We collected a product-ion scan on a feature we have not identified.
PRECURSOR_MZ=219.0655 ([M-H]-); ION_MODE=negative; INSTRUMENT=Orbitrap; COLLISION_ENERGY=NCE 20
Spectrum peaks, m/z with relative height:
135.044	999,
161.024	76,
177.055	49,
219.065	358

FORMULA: C12H12O4
SMILES: CC(=O)C=C(O)C=Cc1ccc(O)c(O)c1
NAME: hispolon
MAIN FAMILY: Hymenochaetaceae
